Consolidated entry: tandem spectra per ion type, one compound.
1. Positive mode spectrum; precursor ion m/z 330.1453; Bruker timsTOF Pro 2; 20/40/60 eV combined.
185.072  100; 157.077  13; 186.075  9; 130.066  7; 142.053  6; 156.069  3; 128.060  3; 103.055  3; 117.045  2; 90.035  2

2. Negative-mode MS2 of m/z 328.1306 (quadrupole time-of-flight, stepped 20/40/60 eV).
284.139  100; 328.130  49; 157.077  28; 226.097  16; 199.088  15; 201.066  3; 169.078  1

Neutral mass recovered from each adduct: 329.1380 from 330.1453 as [M+H]+; 329.1379 from 328.1306 as [M-H]-.
Formula: C17H19N3O4
Fragments: from the [M-H]- precursor, 284.139 C16H18N3O2-, 226.097 C13H12N3O-, 199.088 C12H11N2O-, 157.077 C10H9N2-
Smiles: Cc1cnn(-c2ccc(C(=O)N3CCOCC3CC(=O)O)cc2)c1
